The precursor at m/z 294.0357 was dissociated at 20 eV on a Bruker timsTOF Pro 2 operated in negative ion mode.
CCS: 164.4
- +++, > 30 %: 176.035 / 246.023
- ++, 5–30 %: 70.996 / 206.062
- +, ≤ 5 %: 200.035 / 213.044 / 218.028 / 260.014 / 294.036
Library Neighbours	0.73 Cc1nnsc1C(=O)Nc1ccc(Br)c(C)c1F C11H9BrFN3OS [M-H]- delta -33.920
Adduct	[M-H]-
Formula	C12H10FN3O3S
Precursor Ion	C12H9FN3O3S-
Fragments	176.035 C9H6NO3-
Rdbe	9
Smiles	COC(=O)c1ccc(F)c(NC(=O)c2snnc2C)c1
Name	methyl 4-fluoro-3-(4-methyl-1,2,3-thiadiazole-5-amido)benzoate
